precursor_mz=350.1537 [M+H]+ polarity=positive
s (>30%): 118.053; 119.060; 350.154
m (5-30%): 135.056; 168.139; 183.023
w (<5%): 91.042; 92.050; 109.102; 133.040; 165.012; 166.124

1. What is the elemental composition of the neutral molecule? C17H23N3O3S
2. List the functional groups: sulfonamide, pyridine, morpholine
3. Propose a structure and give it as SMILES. O=S(=O)(c1c[nH]c2ncccc12)N1CCOC2(CCCCCC2)C1
4. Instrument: Bruker timsTOF Pro 2
5. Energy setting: 20/40/60 eV combined
6. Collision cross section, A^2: 189.5
